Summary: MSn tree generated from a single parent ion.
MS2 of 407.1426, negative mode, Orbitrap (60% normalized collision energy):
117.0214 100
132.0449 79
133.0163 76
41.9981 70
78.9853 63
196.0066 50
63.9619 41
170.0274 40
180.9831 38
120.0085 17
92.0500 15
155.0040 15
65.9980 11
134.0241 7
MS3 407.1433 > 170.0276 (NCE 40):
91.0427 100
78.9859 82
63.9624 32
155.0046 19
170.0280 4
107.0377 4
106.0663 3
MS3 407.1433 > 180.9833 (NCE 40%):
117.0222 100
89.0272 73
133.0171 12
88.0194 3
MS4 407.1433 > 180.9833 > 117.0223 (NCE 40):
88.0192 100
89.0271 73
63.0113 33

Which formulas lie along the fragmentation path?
C23H23N2O3S- -(C16H15NO)-> C7H8NO2S-
C23H23N2O3S- -(C16H20N)-> C7H3NO3S- -(O2S)-> C7H3NO-
Adduct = [M-H]-
Formula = C23H24N2O3S
Smiles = CS(=O)(=O)c1cccc(NC(=O)N2CCC(c3cccc4ccccc34)CC2)c1
